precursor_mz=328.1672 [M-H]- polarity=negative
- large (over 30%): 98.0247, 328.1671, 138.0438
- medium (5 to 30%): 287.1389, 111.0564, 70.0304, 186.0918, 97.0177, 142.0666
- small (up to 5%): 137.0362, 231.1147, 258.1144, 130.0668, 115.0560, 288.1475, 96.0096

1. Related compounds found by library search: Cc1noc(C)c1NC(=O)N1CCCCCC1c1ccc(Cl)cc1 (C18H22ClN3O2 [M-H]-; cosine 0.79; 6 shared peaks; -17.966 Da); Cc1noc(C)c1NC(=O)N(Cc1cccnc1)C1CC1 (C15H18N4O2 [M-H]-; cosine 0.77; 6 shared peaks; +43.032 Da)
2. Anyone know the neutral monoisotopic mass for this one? 329.1739
3. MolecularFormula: C18H23N3O3
4. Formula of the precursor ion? C18H22N3O3-
5. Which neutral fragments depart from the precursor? C2H3N (acetonitrile) to 287.1389
6. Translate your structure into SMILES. Cc1onc(C)c1NC(=O)N(CCCO)C1CCc2ccccc21
7. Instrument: Bruker timsTOF Pro 2
8. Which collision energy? 20 eV
9. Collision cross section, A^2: 180.8
